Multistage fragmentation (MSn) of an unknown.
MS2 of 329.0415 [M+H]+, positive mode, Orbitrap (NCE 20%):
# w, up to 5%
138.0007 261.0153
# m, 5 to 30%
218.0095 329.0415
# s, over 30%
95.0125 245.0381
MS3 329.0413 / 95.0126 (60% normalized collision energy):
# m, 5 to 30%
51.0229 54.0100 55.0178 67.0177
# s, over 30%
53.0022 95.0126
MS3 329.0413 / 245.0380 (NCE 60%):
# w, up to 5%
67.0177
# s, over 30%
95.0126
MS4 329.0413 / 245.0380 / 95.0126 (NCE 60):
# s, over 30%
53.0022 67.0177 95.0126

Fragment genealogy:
C16H13N2O2S2+, minus C11H10N2S2 gives C5H3O2+
C16H13N2O2S2+, minus C4H4S gives C12H9N2O2S+, minus C7H6N2S gives C5H3O2+
{"formula": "C16H12N2O2S2", "smiles": "O=C(c1ccco1)N1N=C(c2cccs2)CC1c1cccs1"}
